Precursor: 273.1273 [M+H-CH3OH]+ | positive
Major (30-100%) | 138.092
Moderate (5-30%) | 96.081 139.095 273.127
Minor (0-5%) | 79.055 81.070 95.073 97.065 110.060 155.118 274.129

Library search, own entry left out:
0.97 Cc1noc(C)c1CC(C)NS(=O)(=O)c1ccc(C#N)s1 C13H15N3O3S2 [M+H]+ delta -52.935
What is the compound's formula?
C13H24N2O4S
Assigned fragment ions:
138.092 C8H12NO+, 96.081 C6H10N+, 95.073 C6H9N+
Give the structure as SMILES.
C(C)C(CS(=O)(=O)NC(C)Cc1c(C)noc1C)OC
MS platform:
Bruker timsTOF Pro 2
CE:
20 eV
Collision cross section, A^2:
160.0
